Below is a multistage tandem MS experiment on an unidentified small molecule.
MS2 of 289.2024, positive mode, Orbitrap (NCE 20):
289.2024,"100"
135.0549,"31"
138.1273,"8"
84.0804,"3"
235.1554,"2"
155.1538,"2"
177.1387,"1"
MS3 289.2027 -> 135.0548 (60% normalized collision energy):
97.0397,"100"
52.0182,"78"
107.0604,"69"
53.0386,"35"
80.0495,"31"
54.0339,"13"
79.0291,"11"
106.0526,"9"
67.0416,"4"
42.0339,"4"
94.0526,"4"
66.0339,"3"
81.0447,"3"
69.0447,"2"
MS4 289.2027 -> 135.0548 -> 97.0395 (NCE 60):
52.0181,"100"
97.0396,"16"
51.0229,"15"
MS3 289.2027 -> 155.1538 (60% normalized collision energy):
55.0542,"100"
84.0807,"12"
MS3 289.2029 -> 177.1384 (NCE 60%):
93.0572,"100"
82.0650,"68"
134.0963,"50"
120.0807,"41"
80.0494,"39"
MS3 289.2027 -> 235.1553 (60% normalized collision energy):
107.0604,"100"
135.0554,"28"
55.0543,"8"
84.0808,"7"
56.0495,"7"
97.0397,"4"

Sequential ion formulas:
C16H25N4O+ -(C9H18N2)-> C7H7N2O+ -(C3H2)-> C4H5N2O+
C16H25N4O+ -(C7H6N2O)-> C9H19N2+
C16H25N4O+ -(C5H8N2O)-> C11H17N2+
C16H25N4O+ -(C4H6)-> C12H19N4O+
{"adduct": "[M+H]+", "formula": "C16H24N4O", "smiles": "O=C(CCc1cnccn1)NC1CCN(CC2CC2)CC1"}
